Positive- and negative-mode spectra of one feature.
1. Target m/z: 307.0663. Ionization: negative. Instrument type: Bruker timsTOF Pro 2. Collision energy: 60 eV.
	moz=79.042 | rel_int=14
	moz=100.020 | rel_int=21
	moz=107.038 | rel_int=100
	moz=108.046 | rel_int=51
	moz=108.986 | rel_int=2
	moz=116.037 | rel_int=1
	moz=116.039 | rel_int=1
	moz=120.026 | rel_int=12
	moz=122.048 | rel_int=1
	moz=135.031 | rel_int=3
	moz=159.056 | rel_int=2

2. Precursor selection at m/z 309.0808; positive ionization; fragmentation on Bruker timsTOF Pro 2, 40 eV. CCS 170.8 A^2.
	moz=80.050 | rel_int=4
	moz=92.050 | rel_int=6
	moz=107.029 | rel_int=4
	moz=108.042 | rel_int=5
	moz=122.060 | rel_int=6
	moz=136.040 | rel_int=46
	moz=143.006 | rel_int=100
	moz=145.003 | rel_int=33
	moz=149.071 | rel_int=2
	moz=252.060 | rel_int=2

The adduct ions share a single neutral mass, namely 308.0736 from 307.0663 as [M-H]-; 308.0735 from 309.0808 as [M+H]+.
Question: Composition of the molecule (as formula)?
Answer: C15H14ClFN2O2
Question: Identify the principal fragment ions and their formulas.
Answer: from the [M-H]- precursor, 120.026 C7H3FN-; 108.046 C6H6NO-; 100.020 C7H2N-; 79.042 C5H5N-
Question: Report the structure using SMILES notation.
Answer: Cc1cc(=O)c(C(=O)N(C)Cc2ccc(Cl)c(F)c2)c[nH]1
